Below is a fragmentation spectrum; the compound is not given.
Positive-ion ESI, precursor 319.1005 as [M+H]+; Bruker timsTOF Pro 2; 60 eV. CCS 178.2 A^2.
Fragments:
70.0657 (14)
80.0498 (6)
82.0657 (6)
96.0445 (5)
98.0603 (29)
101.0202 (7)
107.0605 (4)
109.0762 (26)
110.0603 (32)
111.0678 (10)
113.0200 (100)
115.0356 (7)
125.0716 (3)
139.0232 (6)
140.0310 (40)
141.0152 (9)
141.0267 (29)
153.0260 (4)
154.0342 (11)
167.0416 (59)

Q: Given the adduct [M+H]+, what is the neutral mass? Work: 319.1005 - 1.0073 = 318.0932 Da.
Accurate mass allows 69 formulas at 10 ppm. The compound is C15H12F2N4O2 (+1.2 ppm, 11 rings plus double bonds).
With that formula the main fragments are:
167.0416 C8H5F2N2+, loss of C7H8N2O2
154.0342 C7H4F2N2+, loss of C8H9N2O2
153.0260 C7H3F2N2+, loss of C8H10N2O2
115.0356 C6H5F2+, loss of C9H8N4O2
113.0200 C6H3F2+, loss of C9H10N4O2
109.0762 C6H9N2+, loss of C9H4F2N2O2
107.0605 C6H7N2+, loss of C9H6F2N2O2
Annotated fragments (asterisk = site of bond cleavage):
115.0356 *c1ccc(F)c(F)c1
113.0200 *c1ccc(F)c(F)c1
Hence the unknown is Cc1ncn(Cc2nc(-c3ccc(F)c(F)c3)no2)c(=O)c1C, corresponding to C15H12F2N4O2.
